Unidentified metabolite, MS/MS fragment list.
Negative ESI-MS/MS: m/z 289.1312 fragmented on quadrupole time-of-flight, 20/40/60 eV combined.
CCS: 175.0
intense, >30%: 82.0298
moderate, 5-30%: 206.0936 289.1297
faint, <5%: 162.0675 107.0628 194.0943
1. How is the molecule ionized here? [M-H]-
2. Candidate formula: C14H18N4O3
3. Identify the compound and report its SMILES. c1(CNC(=O)c2n[nH]c3c2CC(C)OC3C)cc(C)on1
